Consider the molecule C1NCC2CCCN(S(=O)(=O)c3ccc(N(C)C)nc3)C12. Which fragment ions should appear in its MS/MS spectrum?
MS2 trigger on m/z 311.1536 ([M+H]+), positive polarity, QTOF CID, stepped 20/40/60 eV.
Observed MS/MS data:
#1 79.0419/9 C5H5N+
#2 80.0492/5 C5H6N+
#3 82.0653/5 C5H8N+
#4 92.0496/3 C6H6N+
#5 93.0575/12 C6H7N+
#6 94.0654/34 C6H8N+
#7 96.0810/12 C6H10N+
#8 106.0529/6 C6H6N2+
#9 109.0763/17 C6H9N2+
#10 121.0764/31 C7H9N2+
#11 123.0918/7 C7H11N2+
#12 125.1075/9 C7H13N2+
#13 137.0713/42
#14 185.0384/27 C7H9N2O2S+
#15 187.0463/4
#16 311.1543/100 C14H23N4O2S+
